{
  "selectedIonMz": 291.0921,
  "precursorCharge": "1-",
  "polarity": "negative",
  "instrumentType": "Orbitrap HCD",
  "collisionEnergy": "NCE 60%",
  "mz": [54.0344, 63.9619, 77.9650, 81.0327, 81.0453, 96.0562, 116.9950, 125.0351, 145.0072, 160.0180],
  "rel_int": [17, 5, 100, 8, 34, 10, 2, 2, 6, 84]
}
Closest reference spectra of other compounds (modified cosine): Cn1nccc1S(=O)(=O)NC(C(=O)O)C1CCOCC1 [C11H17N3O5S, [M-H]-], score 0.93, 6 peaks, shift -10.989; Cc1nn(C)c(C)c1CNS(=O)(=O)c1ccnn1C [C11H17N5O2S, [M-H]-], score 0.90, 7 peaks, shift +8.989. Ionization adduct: [M-H]-. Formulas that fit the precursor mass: C13H16N4O2S (-0.1 ppm), C8H19F2N2O5P (-2.0 ppm), C10H20ClF3N2S (+2.0 ppm); 21 CHNOPSFCl formulas within 5 ppm. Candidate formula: C13H16N4O2S. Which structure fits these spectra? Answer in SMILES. Cn1nccc1S(=O)(=O)NC1Cc2ccccc2C1N. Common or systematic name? N-[(1R,2R)-1-amino-2,3-dihydro-1H-inden-2-yl]-1-methyl-1H-pyrazole-5-sulfonamide.
